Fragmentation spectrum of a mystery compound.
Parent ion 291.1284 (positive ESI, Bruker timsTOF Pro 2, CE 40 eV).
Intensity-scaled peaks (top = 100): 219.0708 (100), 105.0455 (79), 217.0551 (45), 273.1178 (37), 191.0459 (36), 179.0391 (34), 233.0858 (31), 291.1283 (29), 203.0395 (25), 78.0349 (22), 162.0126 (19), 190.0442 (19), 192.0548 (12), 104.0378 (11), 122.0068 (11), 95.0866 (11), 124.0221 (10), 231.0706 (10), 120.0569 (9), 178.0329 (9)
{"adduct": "[M+H]+", "formula": "C14H18N4OS", "smiles": "c1ccc(-c2nnc(N3CC(C)OC(C)(C)C3)s2)nc1", "name": "2,2,6-trimethyl-4-[5-(pyridin-2-yl)-1,3,4-thiadiazol-2-yl]morpholine"}
